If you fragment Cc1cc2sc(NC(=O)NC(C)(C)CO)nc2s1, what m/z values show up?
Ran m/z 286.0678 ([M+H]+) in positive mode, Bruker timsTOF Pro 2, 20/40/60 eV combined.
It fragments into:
85.0114: 6, 90.0921: 3 <C4H12NO+>, 110.0065: 3, 112.0224: 8
116.9833: 4, 128.9834: 24, 143.9943: 14, 171.0054: 100 <C6H7N2S2+>
196.9843: 20 <C7H5N2OS2+>, 214.0109: 8 <C7H8N3OS2+>, 286.0678: 3 <C11H16N3O2S2+>
Ion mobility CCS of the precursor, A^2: 162.6
